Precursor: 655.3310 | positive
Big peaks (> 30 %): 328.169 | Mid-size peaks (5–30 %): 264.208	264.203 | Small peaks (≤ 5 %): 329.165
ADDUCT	[2M+H]+
NEUTRAL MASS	327.1617
FORMULA	C15H25N3O3S
GROUPS	sulfonamide, urea, piperidine
SMILES	O=C1NCCN1C1CCCN(S(=O)(=O)C2CC3CCCC32)C1
INSTRUMENT	Bruker timsTOF Pro 2
COLLISION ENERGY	20 eV
CCS	241.5
